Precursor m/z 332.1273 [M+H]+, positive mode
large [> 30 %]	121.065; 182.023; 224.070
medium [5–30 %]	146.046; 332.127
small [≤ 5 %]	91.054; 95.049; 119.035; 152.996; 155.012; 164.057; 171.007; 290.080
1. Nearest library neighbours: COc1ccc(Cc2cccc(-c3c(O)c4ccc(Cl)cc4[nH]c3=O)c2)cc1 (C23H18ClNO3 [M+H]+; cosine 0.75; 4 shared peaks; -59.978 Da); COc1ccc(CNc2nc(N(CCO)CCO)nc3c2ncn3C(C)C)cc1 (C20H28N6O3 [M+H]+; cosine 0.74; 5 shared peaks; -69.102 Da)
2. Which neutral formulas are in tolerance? C16H18ClN5O (+0.1 ppm), C19H19F2NS (-1.8 ppm), C8H22ClN7O3S (+2.1 ppm), C15H22ClNO5 (+4.1 ppm); 31 CHNOPSFCl formulas within 5 ppm
3. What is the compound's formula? C16H18ClN5O
4. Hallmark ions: 121.065 = methoxybenzyl; 91.054 = benzyl/tropylium
5. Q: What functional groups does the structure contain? methoxy, benzene ring, imidazole, pyrimidine, aryl chloride
6. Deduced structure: COc1ccc(CNc2nc(Cl)nc3c2ncn3C(C)C)cc1
7. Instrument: Orbitrap ID-X
8. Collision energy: merged NCE 20/30/60
